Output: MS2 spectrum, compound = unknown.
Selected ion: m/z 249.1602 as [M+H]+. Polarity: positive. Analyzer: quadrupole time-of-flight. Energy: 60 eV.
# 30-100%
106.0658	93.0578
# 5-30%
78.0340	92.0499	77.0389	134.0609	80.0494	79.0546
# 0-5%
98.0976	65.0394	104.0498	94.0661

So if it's [M+H]+, the molecule itself is 249.1602 - 1.0073 = 248.1529 Da.
Considering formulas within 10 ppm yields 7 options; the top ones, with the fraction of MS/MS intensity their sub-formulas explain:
C7H20N8S -1.0 ppm, 27%
C14H20N2O2 +1.8 ppm, 100%
C11H21FN2O3 -2.8 ppm, 1%
C9H21ClN6 +5.2 ppm, 6%
C7H17FN8O +8.0 ppm, 32%
C14H20N2O2 (+1.8 ppm, RDBE 6) gives the best fit to the product ions.
Going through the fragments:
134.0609 C8H8NO+, loss of C6H13NO
106.0658 C7H8N+, loss of C7H13NO2
98.0976 C6H12N+, loss of C8H9NO2
93.0578 C6H7N+, loss of C8H14NO2
92.0499 C6H6N+, loss of C8H15NO2
80.0494 C5H6N+, loss of C9H15NO2
79.0546 C6H7+, loss of C8H14N2O2
78.0340 C5H4N+, loss of C9H17NO2
77.0389 C6H5+, loss of C8H16N2O2
The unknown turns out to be 1-(2,6-dimethylmorpholin-4-yl)-3-(pyridin-3-yl)propan-1-one; its formula is C14H20N2O2 and its SMILES is c1cncc(CCC(=O)N2CC(C)OC(C)C2)c1.
Caveat: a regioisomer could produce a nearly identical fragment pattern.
